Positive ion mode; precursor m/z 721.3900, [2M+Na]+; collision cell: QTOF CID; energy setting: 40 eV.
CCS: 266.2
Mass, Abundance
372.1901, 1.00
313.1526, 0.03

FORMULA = C18H27N3O4
PRECURSOR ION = C36H54N6NaO8+
SMILES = COc1ccccc1CN(C)C(=O)CN1CCCC(O)(CC(N)=O)C1
